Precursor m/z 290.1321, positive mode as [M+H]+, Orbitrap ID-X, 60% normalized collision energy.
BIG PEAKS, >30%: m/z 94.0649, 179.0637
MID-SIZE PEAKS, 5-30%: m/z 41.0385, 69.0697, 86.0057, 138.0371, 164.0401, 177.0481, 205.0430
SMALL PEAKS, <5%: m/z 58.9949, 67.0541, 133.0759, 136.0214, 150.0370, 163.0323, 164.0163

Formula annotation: C15H19N3OS. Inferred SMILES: Cc1cc(C(=O)NC2(C)CCC2)c(C)n1-c1nccs1.
